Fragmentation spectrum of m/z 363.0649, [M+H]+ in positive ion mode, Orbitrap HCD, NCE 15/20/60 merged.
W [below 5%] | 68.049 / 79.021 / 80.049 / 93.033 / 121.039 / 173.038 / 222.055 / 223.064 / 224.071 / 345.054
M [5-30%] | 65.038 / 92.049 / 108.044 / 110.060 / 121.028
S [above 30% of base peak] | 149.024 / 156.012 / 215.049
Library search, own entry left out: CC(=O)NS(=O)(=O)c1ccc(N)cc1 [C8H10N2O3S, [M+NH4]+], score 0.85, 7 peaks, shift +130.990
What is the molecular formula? C16H14N2O6S
Molecular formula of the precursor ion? C16H15N2O6S+
What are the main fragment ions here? 156.012 C6H6NO2S+; 149.024 C8H5O3+; 92.049 C6H6N+
functional_groups: carboxylic acid, amide, sulfonamide, benzene ring
Elucidated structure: CC(=O)NS(=O)(=O)c1ccc(NC(=O)c2ccccc2C(=O)O)cc1
Compound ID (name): Phthalylsulfacetamide
